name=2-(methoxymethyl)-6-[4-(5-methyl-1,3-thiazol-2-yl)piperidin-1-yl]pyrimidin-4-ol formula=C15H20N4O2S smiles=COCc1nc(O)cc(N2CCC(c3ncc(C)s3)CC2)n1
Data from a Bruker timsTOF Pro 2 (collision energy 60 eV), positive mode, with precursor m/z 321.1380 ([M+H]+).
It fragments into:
strong (>30%): 138.0374 [C7H8NS+] 126.0375 [C6H8NS+] 137.0298 [C7H7NS+] 150.0374 [C8H8NS+] 82.0655 [C5H8N+] 152.0530 [C8H10NS+] 166.0689 [C9H12NS+] 139.0447 [C7H9NS+] 151.0444 [C8H9NS+] 100.0220 [C4H6NS+] 112.0218 [C5H6NS+]
medium (5-30%): 73.0110
